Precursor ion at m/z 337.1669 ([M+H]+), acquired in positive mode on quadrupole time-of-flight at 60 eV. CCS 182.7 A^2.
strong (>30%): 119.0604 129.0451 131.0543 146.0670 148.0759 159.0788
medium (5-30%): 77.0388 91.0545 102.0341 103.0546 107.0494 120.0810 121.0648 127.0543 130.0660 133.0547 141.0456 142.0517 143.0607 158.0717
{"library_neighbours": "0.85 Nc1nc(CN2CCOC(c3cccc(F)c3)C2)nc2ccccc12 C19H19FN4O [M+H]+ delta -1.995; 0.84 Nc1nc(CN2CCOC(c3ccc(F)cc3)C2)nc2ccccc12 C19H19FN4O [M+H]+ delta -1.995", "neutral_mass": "336.1586", "formula": "C19H20N4O2", "fragments": "148.0759 C9H10NO+, 129.0451 C8H5N2+, 102.0341 C7H4N+", "smiles": "c1c(O)cccc1C1CN(Cc2nc(N)c3ccccc3n2)CCO1", "name": "3-{4-[(4-aminoquinazolin-2-yl)methyl]morpholin-2-yl}phenol"}
